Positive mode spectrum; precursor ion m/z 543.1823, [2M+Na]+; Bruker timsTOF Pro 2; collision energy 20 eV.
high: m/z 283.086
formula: C14H13FN2O2
